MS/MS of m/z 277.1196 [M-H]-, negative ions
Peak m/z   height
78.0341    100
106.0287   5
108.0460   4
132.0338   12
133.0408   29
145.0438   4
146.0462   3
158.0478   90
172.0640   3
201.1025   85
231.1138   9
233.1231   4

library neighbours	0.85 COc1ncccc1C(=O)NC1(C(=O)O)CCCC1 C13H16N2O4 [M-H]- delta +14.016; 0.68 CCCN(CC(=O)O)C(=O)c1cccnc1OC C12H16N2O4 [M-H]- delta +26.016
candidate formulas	C14H18N2O4 (+0.8 ppm), C12H23O5P (-5.2 ppm), C9H18F4N2O3 (+5.5 ppm), C13H21F2O2P (+7.7 ppm); 19 CHNOPSFCl formulas within 10 ppm
formula	C14H18N2O4
neutral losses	CH2O2 (formic acid (or H2O + CO)) to 231.1138
rdbe	7
smiles	C1CCCC(NC(=O)c2cccnc2OC)(C(=O)O)C1
name	1-(2-methoxypyridine-3-amido)cyclohexane-1-carboxylic acid
instrument	Bruker timsTOF Pro 2
collision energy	40 eV
ccs	167.2
